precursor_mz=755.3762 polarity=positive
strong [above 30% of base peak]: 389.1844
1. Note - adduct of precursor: [2M+Na]+
2. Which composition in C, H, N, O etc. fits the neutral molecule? C22H26N2O3
3. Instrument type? Bruker timsTOF Pro 2
4. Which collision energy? 40 eV
5. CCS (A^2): 265.1
